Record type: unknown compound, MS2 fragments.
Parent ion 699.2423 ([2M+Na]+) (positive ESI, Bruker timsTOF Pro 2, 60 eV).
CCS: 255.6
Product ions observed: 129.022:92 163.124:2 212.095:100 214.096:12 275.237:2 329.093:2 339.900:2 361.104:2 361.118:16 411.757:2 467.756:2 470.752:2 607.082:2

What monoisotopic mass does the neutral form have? 338.1258
Empirical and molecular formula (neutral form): C14H19ClN6O2
Total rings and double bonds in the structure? 8
Which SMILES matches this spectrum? COC(=O)c1cn(C2CCCN(Cc3c(Cl)cnn3C)C2)nn1
